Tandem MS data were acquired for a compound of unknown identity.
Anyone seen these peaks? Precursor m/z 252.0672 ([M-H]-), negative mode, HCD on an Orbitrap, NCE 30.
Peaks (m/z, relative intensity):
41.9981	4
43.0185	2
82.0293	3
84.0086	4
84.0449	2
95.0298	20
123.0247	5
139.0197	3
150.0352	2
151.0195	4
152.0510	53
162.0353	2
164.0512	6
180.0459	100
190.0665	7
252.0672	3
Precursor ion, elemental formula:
C12H11FNO4-
Annotate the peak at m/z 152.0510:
C11H6N-
Lost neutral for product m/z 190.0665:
CH2O3
What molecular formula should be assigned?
C12H12FNO4
Detected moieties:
carboxylic acid, amide, alcohol, benzene ring, pyrrolidine, aryl fluoride
Elucidated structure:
O=C(c1ccc(F)cc1)N1CC(O)CC1C(=O)O
